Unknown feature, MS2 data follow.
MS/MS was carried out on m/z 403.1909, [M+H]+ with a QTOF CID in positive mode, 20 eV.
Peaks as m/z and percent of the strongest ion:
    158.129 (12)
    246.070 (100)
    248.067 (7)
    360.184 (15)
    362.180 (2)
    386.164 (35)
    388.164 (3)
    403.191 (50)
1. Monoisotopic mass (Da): 402.1838
2. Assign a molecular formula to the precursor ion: C19H27N6O2S+
3. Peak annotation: 386.164 C19H24N5O2S+; 360.184 C18H26N5OS+; 246.070 C12H12N3OS+; 158.129 C7H16N3O+
4. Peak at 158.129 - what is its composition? C7H16N3O+
5. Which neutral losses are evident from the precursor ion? H3N (ammonia) to 386.164, CHNO (isocyanic acid) to 360.184
6. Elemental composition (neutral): C19H26N6O2S
7. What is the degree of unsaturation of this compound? 10
8. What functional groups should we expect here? amide, urea, thioether, benzene ring, piperidine
9. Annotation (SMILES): CCc1ccccc1-n1cnnc1SCC(=O)N1CCCC(CNC(N)=O)C1
